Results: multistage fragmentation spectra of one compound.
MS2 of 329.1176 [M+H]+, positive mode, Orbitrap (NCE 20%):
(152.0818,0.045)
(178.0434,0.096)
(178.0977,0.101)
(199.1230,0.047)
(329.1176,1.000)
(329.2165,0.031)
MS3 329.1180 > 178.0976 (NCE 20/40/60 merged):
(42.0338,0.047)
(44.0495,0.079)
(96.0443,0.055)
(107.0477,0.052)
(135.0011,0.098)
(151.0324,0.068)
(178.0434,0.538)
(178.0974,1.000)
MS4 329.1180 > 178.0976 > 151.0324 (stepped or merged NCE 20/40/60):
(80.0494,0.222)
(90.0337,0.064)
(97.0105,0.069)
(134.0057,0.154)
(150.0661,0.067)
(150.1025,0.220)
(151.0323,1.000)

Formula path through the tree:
C15H17N6OS+ -(C6H5N3S)-> C9H12N3O+
FORMULA	C15H16N6OS
SMILES	n1cnc2ccsc2c1N1CCN(c2nccc(OC)n2)CC1
NAME	4-methoxy-2-(4-{thieno[3,2-d]pyrimidin-4-yl}piperazin-1-yl)pyrimidine
